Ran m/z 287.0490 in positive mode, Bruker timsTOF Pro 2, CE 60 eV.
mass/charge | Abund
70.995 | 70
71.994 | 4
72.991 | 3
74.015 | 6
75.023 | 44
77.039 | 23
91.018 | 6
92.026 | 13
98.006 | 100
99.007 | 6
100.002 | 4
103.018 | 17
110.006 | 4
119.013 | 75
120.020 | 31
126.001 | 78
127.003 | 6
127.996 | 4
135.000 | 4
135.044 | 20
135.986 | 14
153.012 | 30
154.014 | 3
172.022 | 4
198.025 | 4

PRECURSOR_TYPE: [M+H]+. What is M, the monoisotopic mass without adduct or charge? 286.0412. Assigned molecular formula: C14H10N2O3S. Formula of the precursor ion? C14H11N2O3S+. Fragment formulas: 153.012 C6H5N2OS+, 135.986 C6H2NOS+, 135.044 C8H7O2+, 120.020 C7H4O2+, 119.013 C7H3O2+, 103.018 C7H3O+, 77.039 C6H5+, 75.023 C6H3+. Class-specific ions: 77.039 = phenyl. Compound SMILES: COC(=O)c1cccc(Oc2ncnc3ccsc23)c1. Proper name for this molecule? methyl 3-{thieno[3,2-d]pyrimidin-4-yloxy}benzoate.
